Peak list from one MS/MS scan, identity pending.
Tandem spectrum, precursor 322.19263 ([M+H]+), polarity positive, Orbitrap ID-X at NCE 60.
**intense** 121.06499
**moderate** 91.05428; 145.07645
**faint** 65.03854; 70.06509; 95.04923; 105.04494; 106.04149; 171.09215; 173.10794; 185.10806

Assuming [M+H]+, what neutral mass results? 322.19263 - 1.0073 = 321.1854 Da.
Got 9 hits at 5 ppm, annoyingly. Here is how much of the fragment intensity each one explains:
C17H24FN3O2 +0.3 ppm, 100%
C18H28NO2P -1.3 ppm, 90%
C20H23N3O +3.9 ppm, 100%
Coverage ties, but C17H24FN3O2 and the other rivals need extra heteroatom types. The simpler C20H23N3O is right (+3.9 ppm; RDBE 11).
Formulas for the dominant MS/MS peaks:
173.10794 C11H13N2+, loss of C9H11NO
145.07645 C9H9N2+, loss of C11H15NO
121.06499 C8H9O+, loss of C12H15N3; methoxybenzyl
95.04923 C6H7O+, loss of C14H17N3
91.05428 C7H7+, loss of C13H17N3O; benzyl/tropylium
The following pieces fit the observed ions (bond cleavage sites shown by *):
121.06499 *Cc1ccc(OC)cc1
95.04923 *Oc1ccc(*)cc1
91.05428 *Cc1ccc(*)cc1
Final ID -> COc1ccc(CN2CCCC(c3nc4ccccc4[nH]3)C2)cc1 | C20H23N3O
